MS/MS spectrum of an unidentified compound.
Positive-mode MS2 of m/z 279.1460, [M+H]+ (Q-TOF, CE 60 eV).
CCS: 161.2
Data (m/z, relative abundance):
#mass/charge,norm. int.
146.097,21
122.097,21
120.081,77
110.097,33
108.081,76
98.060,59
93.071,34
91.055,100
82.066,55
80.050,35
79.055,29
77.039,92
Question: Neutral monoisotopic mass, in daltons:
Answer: 278.1379
Question: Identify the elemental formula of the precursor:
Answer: C13H19N4O3+
Question: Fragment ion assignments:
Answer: 120.081 C8H10N+, 108.081 C7H10N+, 98.060 C5H8NO+, 93.071 C7H9+, 91.055 C7H7+, 82.066 C5H8N+, 80.050 C5H6N+, 77.039 C6H5+
Question: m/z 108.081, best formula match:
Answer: C7H10N+
Question: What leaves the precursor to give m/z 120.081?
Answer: C5H9N3O3
Question: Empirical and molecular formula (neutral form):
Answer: C13H18N4O3
Question: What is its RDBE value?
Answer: 7
Question: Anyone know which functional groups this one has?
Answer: carboxylic acid, amide, pyrrolidine
Question: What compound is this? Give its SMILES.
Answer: Cc1c(C(=O)N2CCC3(C(=O)O)CCCC23)nnn1C
